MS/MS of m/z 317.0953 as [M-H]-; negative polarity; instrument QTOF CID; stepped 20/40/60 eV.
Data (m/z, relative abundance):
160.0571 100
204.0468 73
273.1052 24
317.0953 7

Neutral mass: 318.1016
Formula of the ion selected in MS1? C16H14FN2O4-
Which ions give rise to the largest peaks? 273.1052 C15H14FN2O2-, 160.0571 C10H7FN-
m/z 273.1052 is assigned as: C15H14FN2O2-
What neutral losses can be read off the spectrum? CO2 (carbon dioxide) to 273.1052
What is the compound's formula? C16H15FN2O4
What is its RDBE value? 10
What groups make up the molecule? carboxylic acid; amide; benzene ring; pyridine; morpholine; aryl fluoride
Name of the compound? 4-(7-fluoro-2-methylquinoline-3-carbonyl)morpholine-3-carboxylic acid
Structure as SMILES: Cc1nc2cc(F)ccc2cc1C(=O)N1CCOCC1C(=O)O
